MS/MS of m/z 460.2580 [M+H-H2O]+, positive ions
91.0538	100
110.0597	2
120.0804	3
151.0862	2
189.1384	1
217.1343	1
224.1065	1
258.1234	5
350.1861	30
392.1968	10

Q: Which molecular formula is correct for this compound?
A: C28H35N3O4
Q: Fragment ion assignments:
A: 392.1968 C23H26N3O3+, 350.1861 C21H24N3O2+, 91.0538 C7H7+
Q: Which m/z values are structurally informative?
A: 91.0538 = benzyl/tropylium
Q: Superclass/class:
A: Benzenoids > Benzene and substituted derivatives > Benzoic acids and derivatives
Q: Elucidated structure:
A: COc1ccc(C(=O)N(C2CCCC2)C2(C(=O)NCc3ccccc3)CCN(C(C)=O)CC2)cc1
Q: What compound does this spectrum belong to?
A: 1-ACETYL-N-BENZYL-4-(N-CYCLOPENTYL4-METHOXYBENZAMIDO)PIPERIDINE-4-CARBOXAMIDE
Q: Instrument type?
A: Orbitrap ID-X
Q: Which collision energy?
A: NCE 45
